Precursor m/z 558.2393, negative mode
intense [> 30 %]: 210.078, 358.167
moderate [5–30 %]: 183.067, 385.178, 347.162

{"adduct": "[M+Cl]-", "formula": "C30H33N7O2", "precursor_ion": "C30H33ClN7O2-", "smiles": "n1cnc2c(c1N)c(-c1cccc(C(=O)Nc3ccc(C(C)C)c(C)c3)c1)nn2C1CCCN(C(=O)C=C)C1", "name": "Discontinued See A191400", "instrument": "Orbitrap ID-X", "collision_energy": "NCE 60"}
